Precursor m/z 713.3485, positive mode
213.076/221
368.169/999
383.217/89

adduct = [2M+Na]+
formula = C17H23N5O3
precursor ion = C34H46N10NaO6+
fragments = 368.169 C17H23N5NaO3+
instrument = Bruker timsTOF Pro 2
collision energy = 60 eV
ccs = 260.4
